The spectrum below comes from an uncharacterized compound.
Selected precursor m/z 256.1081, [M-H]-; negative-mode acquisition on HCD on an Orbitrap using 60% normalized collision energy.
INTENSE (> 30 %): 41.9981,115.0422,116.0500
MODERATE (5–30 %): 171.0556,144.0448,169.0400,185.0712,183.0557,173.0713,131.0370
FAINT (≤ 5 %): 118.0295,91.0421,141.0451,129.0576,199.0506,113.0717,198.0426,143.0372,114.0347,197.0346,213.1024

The [M-H]- assignment implies a neutral mass of 256.1081 + 1.0073 = 257.1154 Da.
5 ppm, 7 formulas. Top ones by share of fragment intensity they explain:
C9H16ClN7 -0.8 ppm, 46%
C9H15F4N3O +1.0 ppm, 40%
C7H12FN9O +1.9 ppm, 95%
C7H20FN5S2 +3.7 ppm, 14%
C14H15N3O2 -4.1 ppm, 100%
Formula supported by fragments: C14H15N3O2, -4.1 ppm, RDBE 9.
Explained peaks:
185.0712 C11H9N2O-, loss of C3H5NO
183.0557 C11H7N2O-, loss of C3H7NO
173.0713 C10H9N2O-, loss of C4H5NO
171.0556 C10H7N2O-, loss of C4H7NO
169.0400 C10H5N2O-, loss of C4H9NO
144.0448 C9H6NO-, loss of C5H8N2O
116.0500 C8H6N-, loss of C6H8N2O2
115.0422 C8H5N-, loss of C6H9N2O2
41.9981 CNO-, loss of C13H14N2O; cyanate
Substructures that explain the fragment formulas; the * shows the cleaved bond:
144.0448 *C(=O)c1ccc2cc[nH]c2c1
116.0500 *c1ccc2cc[nH]c2c1
115.0422 *c1ccc2cc[nH]c2c1
ID: c1c[nH]c2cc(C(=O)N3CCCNC(=O)C3)ccc12  FORMULA: C14H15N3O2
